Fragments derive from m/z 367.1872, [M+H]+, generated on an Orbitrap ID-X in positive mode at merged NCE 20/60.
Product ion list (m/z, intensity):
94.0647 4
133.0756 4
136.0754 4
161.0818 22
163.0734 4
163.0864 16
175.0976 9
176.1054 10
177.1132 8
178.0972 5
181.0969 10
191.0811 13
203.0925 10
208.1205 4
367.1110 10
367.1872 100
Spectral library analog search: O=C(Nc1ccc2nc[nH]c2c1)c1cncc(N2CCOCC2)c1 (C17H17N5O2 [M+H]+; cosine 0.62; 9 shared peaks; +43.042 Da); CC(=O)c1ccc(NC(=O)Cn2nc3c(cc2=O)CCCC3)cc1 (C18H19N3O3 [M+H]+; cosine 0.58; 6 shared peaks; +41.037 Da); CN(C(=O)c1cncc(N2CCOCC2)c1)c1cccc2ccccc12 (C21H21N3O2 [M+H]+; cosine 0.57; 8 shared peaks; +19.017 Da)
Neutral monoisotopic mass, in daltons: 366.1804
Which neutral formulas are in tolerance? C19H22N6O2 (-1.4 ppm), C17H32FO3PS (+1.5 ppm), C18H26N2O6 (+2.3 ppm), C12H27F4N4O2P (-2.3 ppm); 33 CHNOPSFCl formulas within 5 ppm
State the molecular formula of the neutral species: C19H22N6O2
Groups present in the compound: amide; benzene ring; pyridine; morpholine; imidazole
Please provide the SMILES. CN(C)c1nc2ccc(NC(=O)c3cncc(N4CCOCC4)c3)cc2[nH]1
